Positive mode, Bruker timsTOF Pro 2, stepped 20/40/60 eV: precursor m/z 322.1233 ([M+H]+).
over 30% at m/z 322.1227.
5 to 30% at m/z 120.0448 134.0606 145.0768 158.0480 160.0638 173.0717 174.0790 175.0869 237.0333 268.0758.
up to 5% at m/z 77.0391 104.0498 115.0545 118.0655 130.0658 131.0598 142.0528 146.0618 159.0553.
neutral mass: 321.1147
precursor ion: C15H20N3O3S+
fragments: 268.0758 C11H14N3O3S+; 237.0333 C10H9N2O3S+; 175.0869 C10H11N2O+; 174.0790 C10H10N2O+; 173.0717 C10H9N2O+
diagnostic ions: 77.0391 = phenyl
formula: C15H19N3O3S
rdbe: 8
groups: methoxy; sulfonamide; benzene ring; pyrazole
smiles: COc1ccccc1-n1cc(S(=O)(=O)N(C)CC2CC2)cn1
